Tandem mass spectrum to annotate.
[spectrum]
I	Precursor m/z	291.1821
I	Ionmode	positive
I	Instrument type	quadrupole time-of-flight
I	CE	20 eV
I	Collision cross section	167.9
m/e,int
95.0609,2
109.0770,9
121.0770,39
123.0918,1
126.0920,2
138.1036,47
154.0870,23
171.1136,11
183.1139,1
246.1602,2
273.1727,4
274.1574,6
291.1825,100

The [M+H]+ assignment implies a neutral mass of 291.1821 - 1.0073 = 290.1748 Da.
Only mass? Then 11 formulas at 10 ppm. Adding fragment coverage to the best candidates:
C8H22N10S -0.5 ppm, 70%
C15H22N4O2 +1.9 ppm, 98%
C12H23FN4O3 -2.1 ppm, 69%
C8H19FN10O +7.2 ppm, 80%
C12H26N4O2S -9.7 ppm, 65%
The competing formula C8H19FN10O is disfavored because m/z 154.0870, explained by C15H22N4O2 as C8H12NO2+, is not a subformula ion of it.
We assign C15H22N4O2, which fits the MS/MS peaks best (+1.9 ppm; RDBE = 7).
Interpretation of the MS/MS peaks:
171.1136 C8H15N2O2+, loss of C7H8N2
154.0870 C8H12NO2+, loss of C7H11N3
138.1036 C7H12N3+, loss of C8H11NO2
121.0770 C7H9N2+, loss of C8H14N2O2
109.0770 C6H9N2+, loss of C9H14N2O2
Interpreted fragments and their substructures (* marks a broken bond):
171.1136 *N(*)C(=O)C1CC(=O)NC(CC)C1
154.0870 *C(=O)C1CC(=O)NC(CC)C1
138.1036 *N1CCCc2n[nH]cc2C1
121.0770 *CCCc1n[nH]cc1C*
Everything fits 6-ethyl-4-{2H,4H,5H,6H,7H,8H-pyrazolo[4,3-c]azepine-5-carbonyl}piperidin-2-one, C15H22N4O2, SMILES C1Cc2n[nH]cc2CN(C(=O)C2CC(=O)NC(CC)C2)C1.
